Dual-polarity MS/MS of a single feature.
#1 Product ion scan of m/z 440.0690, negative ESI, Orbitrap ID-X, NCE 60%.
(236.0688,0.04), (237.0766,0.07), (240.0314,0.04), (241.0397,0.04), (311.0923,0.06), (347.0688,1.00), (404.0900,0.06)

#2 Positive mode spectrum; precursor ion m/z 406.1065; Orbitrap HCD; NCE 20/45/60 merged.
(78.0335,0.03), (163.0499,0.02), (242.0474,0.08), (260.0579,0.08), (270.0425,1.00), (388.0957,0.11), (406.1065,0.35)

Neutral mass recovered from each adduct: 405.0996 from 440.0690 as [M+Cl]-, 405.0992 from 406.1065 as [M+H]+.
1. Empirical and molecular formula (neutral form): C21H16ClN5O2
2. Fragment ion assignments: from the [M+H]+ precursor, 388.0957 C21H15ClN5O+, 270.0425 C14H9ClN3O+, 242.0474 C13H9ClN3+
3. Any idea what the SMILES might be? CNC(=O)c1cc(C(=O)c2ccc3nc(Nc4ccc(Cl)cc4)[nH]c3c2)ccn1
4. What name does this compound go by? 4-{2-[(4-CHLOROPHENYL)AMINO]-1H-1,3-BENZODIAZOLE-5-CARBONYL}-N-METHYLPYRIDINE-2-CARBOXAMIDE
